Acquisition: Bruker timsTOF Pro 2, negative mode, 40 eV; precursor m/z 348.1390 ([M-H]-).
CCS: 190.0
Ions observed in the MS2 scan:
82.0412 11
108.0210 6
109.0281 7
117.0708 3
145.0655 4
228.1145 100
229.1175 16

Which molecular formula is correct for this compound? C17H23N3O3S. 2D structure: CCS(=O)(=O)CCn1cc(NC(=O)CCc2ccc(C)cc2)cn1. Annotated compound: N-{1-[2-(ethanesulfonyl)ethyl]-1H-pyrazol-4-yl}-3-(4-methylphenyl)propanamide.
